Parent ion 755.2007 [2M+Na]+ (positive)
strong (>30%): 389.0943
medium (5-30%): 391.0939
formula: C17H19FN2O4S
instrument: Bruker timsTOF Pro 2
collision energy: 20 eV
ccs: 256.8
